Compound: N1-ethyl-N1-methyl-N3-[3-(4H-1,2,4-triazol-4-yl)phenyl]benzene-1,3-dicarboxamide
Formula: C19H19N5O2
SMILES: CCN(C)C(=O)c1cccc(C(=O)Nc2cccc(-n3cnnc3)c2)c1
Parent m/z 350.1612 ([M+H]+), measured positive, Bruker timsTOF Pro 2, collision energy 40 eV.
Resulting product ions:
low [0-5%] at m/z 133.029	190.066	190.087	208.078	217.077	234.079	309.099.
mid [5-30%] at m/z 237.078	243.067	261.078	264.078.
high [30-100%] at m/z 291.088.
